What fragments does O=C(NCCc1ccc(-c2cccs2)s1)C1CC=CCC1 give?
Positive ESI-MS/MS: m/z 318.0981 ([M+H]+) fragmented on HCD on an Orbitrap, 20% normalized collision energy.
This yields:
81.0695 [0.69];
109.0644 [0.13];
126.0910 [0.09];
168.0476 [0.02];
193.0138 [1.00];
210.0404 [0.87];
236.0196 [0.03];
318.0974 [0.54]
